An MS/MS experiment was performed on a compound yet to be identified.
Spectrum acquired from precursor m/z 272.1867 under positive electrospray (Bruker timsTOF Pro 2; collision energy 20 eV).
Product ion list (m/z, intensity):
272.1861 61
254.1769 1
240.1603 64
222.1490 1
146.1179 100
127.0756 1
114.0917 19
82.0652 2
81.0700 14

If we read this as [M+H]+, the neutral should be 272.1867 - 1.0073 = 271.1794 Da.
Even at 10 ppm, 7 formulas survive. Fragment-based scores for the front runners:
C15H21N5 -1.0 ppm, 8%
C14H25NO4 +3.9 ppm, 99%
C12H22FN5O -5.2 ppm, 17%
C9H23F2N5O2 -9.4 ppm, 50%
C7H22FN7O3 +9.6 ppm, 49%
In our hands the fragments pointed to C14H25NO4: +3.9 ppm, RDBE 3.
Peak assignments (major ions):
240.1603 C13H22NO3+, loss of methanol (CH4O)
146.1179 C7H16NO2+, loss of C7H10O2
114.0917 C6H12NO+, loss of C8H14O3
81.0700 C6H9+, loss of C8H17NO4
Fragment-to-structure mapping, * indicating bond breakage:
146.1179 *N1CC(OC)CC1COC
81.0700 *C1CCC(*)CC1
Identification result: 4-[(2S,4S)-4-methoxy-2-(methoxymethyl)pyrrolidine-1-carbonyl]cyclohexan-1-ol (C14H25NO4) with SMILES COCC1CC(OC)CN1C(=O)C1CCC(O)CC1.
